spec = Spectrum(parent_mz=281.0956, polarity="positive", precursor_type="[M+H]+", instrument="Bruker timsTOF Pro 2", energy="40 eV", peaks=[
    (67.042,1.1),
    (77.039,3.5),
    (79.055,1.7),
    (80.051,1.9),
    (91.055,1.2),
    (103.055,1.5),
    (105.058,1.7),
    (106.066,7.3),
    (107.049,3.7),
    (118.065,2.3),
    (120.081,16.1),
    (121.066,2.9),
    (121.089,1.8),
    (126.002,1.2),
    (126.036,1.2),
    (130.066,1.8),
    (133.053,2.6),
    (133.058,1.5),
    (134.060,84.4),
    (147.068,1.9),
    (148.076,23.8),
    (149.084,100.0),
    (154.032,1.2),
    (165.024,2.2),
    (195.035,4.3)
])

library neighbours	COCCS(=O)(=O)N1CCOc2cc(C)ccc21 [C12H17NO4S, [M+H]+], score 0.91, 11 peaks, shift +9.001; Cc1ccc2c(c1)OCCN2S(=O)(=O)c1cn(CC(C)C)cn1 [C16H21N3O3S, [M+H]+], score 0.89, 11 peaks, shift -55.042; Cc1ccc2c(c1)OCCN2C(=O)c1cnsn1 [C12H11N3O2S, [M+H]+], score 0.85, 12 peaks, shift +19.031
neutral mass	280.0882
candidate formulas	C13H16N2O3S (+0.6 ppm), C8H17ClN6OS (+3.6 ppm), C10H18Cl2N4O (+9.1 ppm); 35 CHNOPSFCl formulas within 10 ppm
formula	C13H16N2O3S
rdbe	7
groups	aniline nitrogen; nitrile; sulfonamide; benzene ring
smiles	Cc1ccc2c(c1)OCCN2S(=O)(=O)CCCC#N
